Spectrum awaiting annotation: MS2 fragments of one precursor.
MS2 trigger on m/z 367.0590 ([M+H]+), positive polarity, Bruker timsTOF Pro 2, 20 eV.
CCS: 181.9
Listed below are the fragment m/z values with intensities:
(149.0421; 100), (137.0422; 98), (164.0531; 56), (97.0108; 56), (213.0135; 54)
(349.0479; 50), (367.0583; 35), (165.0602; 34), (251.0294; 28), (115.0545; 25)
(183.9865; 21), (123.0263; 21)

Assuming [M+H]+, what neutral mass results? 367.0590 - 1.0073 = 366.0517 Da.
Of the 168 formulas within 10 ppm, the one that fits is C16H15FN2O3S2 (+2.5 ppm, RDBE 10).
So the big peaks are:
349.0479 C16H14FN2O2S2+, loss of water (H2O)
251.0294 C11H8FN2O2S+, loss of C5H8OS
213.0135 C8H6FN2O2S+, loss of C8H10OS
164.0531 C9H10NS+, loss of C7H6FNO3S
149.0421 C9H9S+, loss of C7H7FN2O3S
137.0422 C8H9S+, loss of C8H7FN2O3S
97.0108 C5H5S+, loss of C11H11FN2O3S
Interpreted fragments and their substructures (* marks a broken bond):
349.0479 *CC1CN(S(=O)(=O)c2ccc(F)cc2C#N)CC1c1ccsc1
251.0294 *C1CN(S(=O)(=O)c2ccc(F)cc2C#N)CC1*
164.0531 *CC1CN(*)CC1c1ccsc1
97.0108 *C(*)c1ccsc1
Hence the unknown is OCC1CN(S(=O)(=O)c2ccc(F)cc2C#N)CC1c1ccsc1, corresponding to C16H15FN2O3S2.
